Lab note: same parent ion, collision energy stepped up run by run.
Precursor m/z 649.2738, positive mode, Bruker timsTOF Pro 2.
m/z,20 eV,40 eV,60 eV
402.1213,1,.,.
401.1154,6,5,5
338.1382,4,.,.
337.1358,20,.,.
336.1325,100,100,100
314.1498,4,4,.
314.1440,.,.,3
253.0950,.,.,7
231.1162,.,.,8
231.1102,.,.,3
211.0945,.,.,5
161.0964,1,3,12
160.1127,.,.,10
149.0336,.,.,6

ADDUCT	[2M+Na]+
FRAGMENTS	336.1325 C17H19N3NaO3+, 161.0964 C11H13O+
FORMULA	C17H19N3O3
SMILES	Cc1ccc(N2CCCC(NC(=O)c3cc(C)on3)C2=O)cc1
